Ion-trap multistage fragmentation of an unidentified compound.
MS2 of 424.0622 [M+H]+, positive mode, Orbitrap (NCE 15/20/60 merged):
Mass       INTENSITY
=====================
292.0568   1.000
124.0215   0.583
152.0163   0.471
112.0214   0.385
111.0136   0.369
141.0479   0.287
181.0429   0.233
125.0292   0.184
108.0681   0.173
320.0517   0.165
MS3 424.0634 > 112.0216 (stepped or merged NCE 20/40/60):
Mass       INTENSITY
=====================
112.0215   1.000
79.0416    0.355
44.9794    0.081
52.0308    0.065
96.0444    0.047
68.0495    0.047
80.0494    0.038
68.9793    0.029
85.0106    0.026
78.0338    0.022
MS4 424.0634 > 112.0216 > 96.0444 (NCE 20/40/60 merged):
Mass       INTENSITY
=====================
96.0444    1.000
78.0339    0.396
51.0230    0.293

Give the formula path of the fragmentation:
C17H18N3O6S2+ -(C12H12N2O6S)-> C5H6NS+
Molecular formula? C17H17N3O6S2
Predicted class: Organic acids and derivatives > Carboxylic acids and derivatives > Amino acids, peptides, and analogues
Can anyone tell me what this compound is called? cephapirin
Report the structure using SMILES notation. C(Sc1ccncc1)C(=O)NC1C(=O)N2C(C(=O)O)=C(COC(C)=O)CSC12
